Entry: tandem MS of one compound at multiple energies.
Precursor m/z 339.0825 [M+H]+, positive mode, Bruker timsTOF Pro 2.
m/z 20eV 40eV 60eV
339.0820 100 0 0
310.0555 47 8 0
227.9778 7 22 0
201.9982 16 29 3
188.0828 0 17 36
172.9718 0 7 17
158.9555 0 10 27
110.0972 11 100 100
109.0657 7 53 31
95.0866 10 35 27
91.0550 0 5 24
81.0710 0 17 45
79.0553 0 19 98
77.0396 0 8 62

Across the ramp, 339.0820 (C14H20BrN4O+) is the base peak at the low end and 110.0972 (C7H12N+) at the high end.
Q: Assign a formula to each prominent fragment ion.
310.0555 C13H17BrN3O+; 227.9778 C7H7BrN3O+; 201.9982 C6H9BrN3+; 188.0828 C10H10N3O+; 172.9718 C5H6BrN2+; 158.9555 C4H4BrN2+; 110.0972 C7H12N+; 109.0657 C7H9O+
Composition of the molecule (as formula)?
C14H19BrN4O
SMILES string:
O=C(C1NCC12CCCC2)N1CCn2ncc(Br)c2C1
Compound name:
1-{3-bromo-4H,5H,6H,7H-pyrazolo[1,5-a]pyrazine-5-carbonyl}-2-azaspiro[3.4]octane
